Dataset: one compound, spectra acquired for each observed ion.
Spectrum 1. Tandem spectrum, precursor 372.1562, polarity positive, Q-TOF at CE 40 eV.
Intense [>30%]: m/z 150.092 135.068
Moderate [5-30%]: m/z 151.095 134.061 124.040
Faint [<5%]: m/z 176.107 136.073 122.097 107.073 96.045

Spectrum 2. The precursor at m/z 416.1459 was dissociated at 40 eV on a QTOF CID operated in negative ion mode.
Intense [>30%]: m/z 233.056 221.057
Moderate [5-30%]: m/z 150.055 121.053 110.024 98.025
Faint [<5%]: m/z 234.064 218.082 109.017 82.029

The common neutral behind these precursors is 371.1489 from 372.1562 as [M+H]+, 371.1477 from 416.1459 as [M+HCOO]-.
- What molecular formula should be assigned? C19H21N3O5
- Interpreted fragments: from the [M+HCOO]- precursor, 233.056 C11H9N2O4-; 221.057 C10H9N2O4-; 121.053 C7H7NO-; 110.024 C5H4NO2-; 98.025 C4H4NO2-
- Structure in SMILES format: COc1ccc(C)cc1N1CC(C(=O)NCc2ccc(C(N)=O)o2)CC1=O
